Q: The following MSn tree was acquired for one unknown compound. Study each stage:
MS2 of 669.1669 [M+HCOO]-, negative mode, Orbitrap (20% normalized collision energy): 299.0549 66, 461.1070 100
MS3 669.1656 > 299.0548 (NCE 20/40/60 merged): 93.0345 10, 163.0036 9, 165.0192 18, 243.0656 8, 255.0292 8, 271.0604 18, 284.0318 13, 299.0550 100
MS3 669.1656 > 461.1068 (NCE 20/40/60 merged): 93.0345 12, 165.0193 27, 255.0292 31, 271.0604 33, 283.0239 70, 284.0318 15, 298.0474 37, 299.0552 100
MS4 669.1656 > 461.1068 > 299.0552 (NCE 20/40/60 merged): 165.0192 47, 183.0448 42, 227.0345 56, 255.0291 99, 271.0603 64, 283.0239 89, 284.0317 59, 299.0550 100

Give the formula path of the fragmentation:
C29H33O18- -(C13H22O12)-> C16H11O6-
C29H33O18- -(C7H12O7)-> C22H21O11- -(C6H10O5)-> C16H11O6-
{"formula": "C28H32O16", "np_class": "Shikimates and Phenylpropanoids; Flavonoids", "smiles": "COc1cc(O)c2c(=O)c(OC3OC(CO)C(O)C(O)C3O)c(-c3ccc(OC4OC(CO)C(O)C(O)C4O)cc3)oc2c1", "name": "Complanatuside"}
